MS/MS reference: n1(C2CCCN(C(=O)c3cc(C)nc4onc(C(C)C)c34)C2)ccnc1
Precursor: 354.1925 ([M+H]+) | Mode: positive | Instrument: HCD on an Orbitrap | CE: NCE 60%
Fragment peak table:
peak_list = {69.0444: 15, 79.0539: 9, 84.0805: 12, 105.0445: 9, 106.0649: 20, 115.0540: 16, 116.0492: 13, 117.0570: 11, 130.0648: 26, 133.0393: 29, 134.0598: 24, 135.0550: 10, 142.0524: 10, 157.0757: 20, 161.0343: 16, 163.0500: 23, 175.0865: 14, 179.0450: 25, 185.0708: 56, 203.0814: 100}
